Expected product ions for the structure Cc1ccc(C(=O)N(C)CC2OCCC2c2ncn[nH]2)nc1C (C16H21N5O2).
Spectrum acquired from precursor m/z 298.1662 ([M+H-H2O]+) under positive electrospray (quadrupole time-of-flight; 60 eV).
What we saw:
s [above 30% of base peak]: 92.0498 [C6H6N+] | m [5-30%]: 65.0390 [C5H5+] 95.0606 [C5H7N2+] 120.0447 [C7H6NO+] 136.0867 [C7H10N3+] | w [below 5%]: 94.0529 [C5H6N2+] 109.0760
Collision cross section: 176.1
